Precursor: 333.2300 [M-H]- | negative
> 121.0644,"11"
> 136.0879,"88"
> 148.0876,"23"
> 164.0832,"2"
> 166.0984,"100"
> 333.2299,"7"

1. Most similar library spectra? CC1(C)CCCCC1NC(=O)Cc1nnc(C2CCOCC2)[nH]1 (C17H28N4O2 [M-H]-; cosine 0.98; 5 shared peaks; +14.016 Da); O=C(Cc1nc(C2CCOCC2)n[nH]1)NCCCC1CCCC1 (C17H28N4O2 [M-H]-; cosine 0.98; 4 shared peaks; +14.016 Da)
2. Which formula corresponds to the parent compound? C18H30N4O2
3. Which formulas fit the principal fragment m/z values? 166.0984 C8H12N3O-; 148.0876 C8H10N3-; 136.0879 C7H10N3-
4. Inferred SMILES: C1CCC(CCC)C(NC(=O)Cc2nnc(C3CCOCC3)[nH]2)C1
5. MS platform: Bruker timsTOF Pro 2
6. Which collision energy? 40 eV
7. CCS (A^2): 189.1
